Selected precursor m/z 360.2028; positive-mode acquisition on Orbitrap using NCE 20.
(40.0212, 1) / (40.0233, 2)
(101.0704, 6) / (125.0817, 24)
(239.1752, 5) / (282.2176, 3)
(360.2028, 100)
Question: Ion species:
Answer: [M+H]+
Question: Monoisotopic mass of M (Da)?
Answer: 359.1957
Question: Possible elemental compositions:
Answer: C18H25N5O3 (-0.6 ppm), C11H31ClN7O2P (-2.8 ppm), C13H28F3N5OS (-3.2 ppm), C12H31Cl2N7O (-3.3 ppm), C11H30FN7OS2 (+5.0 ppm); 20 CHNOPSFCl formulas within 5 ppm
Question: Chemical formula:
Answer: C18H25N5O3
Question: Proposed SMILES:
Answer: COc1ccc(CC(C)CNC(=O)N2CCn3cnnc3C2)cc1OC
